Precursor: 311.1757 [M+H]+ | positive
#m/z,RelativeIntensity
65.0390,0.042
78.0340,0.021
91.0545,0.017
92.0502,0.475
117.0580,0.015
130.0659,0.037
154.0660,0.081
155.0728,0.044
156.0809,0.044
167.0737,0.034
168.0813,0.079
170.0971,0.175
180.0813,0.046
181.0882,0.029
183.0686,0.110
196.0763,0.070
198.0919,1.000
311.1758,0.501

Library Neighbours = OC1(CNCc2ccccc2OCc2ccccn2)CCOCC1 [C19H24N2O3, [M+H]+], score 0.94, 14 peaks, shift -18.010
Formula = C19H22N2O2
Fragments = 198.0919 C13H12NO+, 170.0971 C12H12N+, 92.0502 C6H6N+
Rdbe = 10
Smiles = OCC1C2CN(Cc3ccccc3OCc3ccccn3)CC12
Instrument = Bruker timsTOF Pro 2
Collision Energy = 20/40/60 eV combined
Ccs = 168.6
